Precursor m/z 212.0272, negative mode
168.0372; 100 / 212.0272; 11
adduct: [M-H]-
neutral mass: 213.0350
formula: C8H5F2N3O2
smiles: FC(F)c1nnc2ccc(C(=O)O)cn12
instrument: Orbitrap ID-X
collision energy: 15% (normalized)
